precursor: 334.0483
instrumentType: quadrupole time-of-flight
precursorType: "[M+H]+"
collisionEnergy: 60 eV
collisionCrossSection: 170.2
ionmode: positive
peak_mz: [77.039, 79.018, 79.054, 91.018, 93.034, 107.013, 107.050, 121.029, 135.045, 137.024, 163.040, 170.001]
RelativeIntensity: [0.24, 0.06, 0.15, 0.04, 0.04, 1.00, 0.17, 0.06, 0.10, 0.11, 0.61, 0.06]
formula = C16H12ClNO5
groups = amide; benzene ring; aryl chloride
smiles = O=C(Nc1cc2c(cc1Cl)OCO2)c1cccc2c1OCCO2
